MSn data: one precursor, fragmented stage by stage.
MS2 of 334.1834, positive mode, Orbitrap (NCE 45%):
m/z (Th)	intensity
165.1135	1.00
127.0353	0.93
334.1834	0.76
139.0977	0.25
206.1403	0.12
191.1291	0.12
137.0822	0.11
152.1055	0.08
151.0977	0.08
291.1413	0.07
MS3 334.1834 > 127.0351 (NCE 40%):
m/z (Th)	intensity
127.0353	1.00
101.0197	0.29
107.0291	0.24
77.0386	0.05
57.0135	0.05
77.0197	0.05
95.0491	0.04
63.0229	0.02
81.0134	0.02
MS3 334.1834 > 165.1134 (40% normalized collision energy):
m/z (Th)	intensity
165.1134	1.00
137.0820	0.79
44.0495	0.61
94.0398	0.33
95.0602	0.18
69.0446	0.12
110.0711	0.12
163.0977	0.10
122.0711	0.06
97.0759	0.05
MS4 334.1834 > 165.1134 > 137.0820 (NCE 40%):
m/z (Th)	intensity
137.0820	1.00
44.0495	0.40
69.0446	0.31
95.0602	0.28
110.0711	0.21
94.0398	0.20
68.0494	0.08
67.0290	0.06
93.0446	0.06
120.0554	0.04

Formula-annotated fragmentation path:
C17H22F2N5+ -(C10H17N5)-> C7H5F2+
C17H22F2N5+ -(C9H9F2N)-> C8H13N4+ -(C2H4)-> C6H9N4+
What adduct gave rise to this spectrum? [M+H]+
Give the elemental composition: C17H21F2N5
Assigned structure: CCNc1nccc(N2CCN(Cc3ccc(F)cc3F)CC2)n1
